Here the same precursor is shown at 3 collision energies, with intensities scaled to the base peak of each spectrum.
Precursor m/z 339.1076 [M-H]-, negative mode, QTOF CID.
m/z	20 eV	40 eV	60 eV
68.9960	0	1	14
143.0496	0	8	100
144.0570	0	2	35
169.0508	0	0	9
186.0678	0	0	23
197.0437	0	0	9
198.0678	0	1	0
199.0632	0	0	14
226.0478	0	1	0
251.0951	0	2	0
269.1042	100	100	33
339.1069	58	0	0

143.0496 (C10H7O-) becomes the base peak at high energy, while 269.1042 (C14H13N4O2-) holds that role at low energy.
1. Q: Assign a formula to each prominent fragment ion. 269.1042 C14H13N4O2-; 186.0678 C10H8N3O-; 144.0570 C8H6N3-; 143.0496 C10H7O-; 68.9960 CF3-
2. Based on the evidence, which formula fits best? C15H15F3N4O2
3. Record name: 1-[3-(1H-1,2,4-triazol-5-yl)benzoyl]-3-(trifluoromethyl)piperidin-3-ol
4. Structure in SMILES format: O=C(c1cccc(-c2ncn[nH]2)c1)N1CCCC(O)(C(F)(F)F)C1
